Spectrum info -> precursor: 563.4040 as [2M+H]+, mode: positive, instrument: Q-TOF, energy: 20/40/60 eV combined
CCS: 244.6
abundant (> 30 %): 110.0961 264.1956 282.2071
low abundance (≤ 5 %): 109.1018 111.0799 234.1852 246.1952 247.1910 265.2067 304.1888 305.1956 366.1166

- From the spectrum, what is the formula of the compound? C16H27NO3
- Key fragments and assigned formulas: 282.2071 C16H28NO3+, 264.1956 C16H26NO2+, 234.1852 C15H24NO+, 110.0961 C7H12N+, 109.1018 C8H13+
- Structure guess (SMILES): O=C(CCCC1CCOCC1)N1CCC(O)(C2CC2)C1
- Which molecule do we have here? 1-(3-cyclopropyl-3-hydroxypyrrolidin-1-yl)-4-(oxan-4-yl)butan-1-one
